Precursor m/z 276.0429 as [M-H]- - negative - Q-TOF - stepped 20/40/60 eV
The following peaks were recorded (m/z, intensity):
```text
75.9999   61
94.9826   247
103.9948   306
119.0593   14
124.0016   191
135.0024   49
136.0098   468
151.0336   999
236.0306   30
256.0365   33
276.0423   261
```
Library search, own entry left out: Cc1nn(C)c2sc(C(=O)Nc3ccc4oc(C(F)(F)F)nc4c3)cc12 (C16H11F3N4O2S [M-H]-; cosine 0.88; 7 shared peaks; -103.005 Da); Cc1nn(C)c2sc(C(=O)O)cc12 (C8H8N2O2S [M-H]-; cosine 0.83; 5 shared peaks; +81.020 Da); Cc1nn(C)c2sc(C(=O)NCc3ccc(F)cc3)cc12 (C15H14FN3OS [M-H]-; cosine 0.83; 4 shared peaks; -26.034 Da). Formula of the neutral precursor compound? C10H10F3N3OS. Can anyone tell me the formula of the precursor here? C10H9F3N3OS-. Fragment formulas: 151.0336 C7H7N2S-, 136.0098 C6H4N2S-, 103.9948 C3F2NO-. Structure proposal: FC(F)(F)CNC(=O)c1cc2c(C)nn(C)c2s1.
